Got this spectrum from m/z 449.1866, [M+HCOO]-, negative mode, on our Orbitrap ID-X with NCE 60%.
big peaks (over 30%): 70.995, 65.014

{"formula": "C20H28N4O3S", "precursor_ion": "C21H29N4O5S-", "rdbe": "9", "smiles": "Cc1nc(-c2c(C)c(C)nn(C)c2=O)sc1C(=O)NCC(O)C1CCCCC1"}
